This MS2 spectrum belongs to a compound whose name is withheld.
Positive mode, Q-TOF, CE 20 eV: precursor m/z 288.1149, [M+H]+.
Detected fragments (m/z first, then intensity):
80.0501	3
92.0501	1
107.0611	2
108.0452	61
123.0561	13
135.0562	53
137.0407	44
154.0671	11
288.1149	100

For [M+H]+ the neutral molecule weighs 288.1149 - 1.0073 = 287.1076.
Mass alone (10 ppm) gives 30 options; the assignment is C15H14FN3O2, error +2.2 ppm, RDBE 10.
Given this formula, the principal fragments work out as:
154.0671 C8H9FNO+, loss of C7H6N2O
137.0407 C8H6FO+, loss of C7H9N3O
Cleaved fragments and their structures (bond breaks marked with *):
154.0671 *N(*)C(=O)c1cc(C)ccc1F
137.0407 *C(=O)c1cc(C)ccc1F
Compound: Cc1ccc(F)c(C(=O)N2CCc3nc[nH]c(=O)c3C2)c1; Formula: C15H14FN3O2
